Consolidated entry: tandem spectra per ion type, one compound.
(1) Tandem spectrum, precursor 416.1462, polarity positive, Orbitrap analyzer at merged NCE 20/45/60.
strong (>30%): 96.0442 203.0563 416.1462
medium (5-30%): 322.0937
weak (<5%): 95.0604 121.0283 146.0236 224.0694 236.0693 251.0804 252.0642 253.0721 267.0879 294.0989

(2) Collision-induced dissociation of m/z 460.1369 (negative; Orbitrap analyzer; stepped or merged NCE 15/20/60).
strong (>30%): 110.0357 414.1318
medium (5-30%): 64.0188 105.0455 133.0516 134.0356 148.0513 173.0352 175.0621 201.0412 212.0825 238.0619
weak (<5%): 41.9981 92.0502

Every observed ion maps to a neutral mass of 415.1389 from 416.1462 as [M+H]+, 415.1387 from 460.1369 as [M+HCOO]-.
Q: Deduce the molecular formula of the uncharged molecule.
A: C21H17N7O3
Q: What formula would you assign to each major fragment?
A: from the [M+HCOO]- precursor, 414.1318 C21H16N7O3-; 238.0619 C13H8N3O2-; 201.0412 C9H5N4O2-; 175.0621 C8H7N4O-; 133.0516 C6H5N4-
Q: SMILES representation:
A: Cc1c(C(=O)Nc2cccc(C(=O)Nc3ccncc3)c2)cnn1-c1ccc(=O)[nH]n1
